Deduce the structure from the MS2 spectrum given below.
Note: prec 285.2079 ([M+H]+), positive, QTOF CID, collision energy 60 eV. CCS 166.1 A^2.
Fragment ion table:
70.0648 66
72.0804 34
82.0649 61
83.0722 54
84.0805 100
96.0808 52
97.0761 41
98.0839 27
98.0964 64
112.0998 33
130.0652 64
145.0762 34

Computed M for [M+H]+: 285.2079 - 1.0073 = 284.2006
The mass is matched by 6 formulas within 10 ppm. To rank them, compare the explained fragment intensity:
C17H24N4 +1.9 ppm, 100%
C14H25FN4O -2.2 ppm, 85%
C16H29ClN2 -4.6 ppm, 85%
We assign C17H24N4, which fits the MS/MS peaks best (+1.9 ppm; RDBE = 8).
Peak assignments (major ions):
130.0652 C9H8N+, loss of C8H17N3
98.0964 C6H12N+, loss of C11H13N3
97.0761 C5H9N2+, loss of C12H16N2
96.0808 C6H10N+, loss of C11H15N3
84.0805 C5H10N+, loss of C12H15N3
83.0722 C5H9N+, loss of C12H16N3
82.0649 C5H8N+, loss of C12H17N3
72.0804 C4H10N+, loss of C13H15N3
70.0648 C4H8N+, loss of C13H17N3
These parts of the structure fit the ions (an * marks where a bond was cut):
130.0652 *c1ccnc2ccccc12
72.0804 *CCN(C)C*
70.0648 *CCN(C)C*
Hence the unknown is CC(Nc1ccnc2ccccc12)C1CN(C)CCN1C, corresponding to C17H24N4.
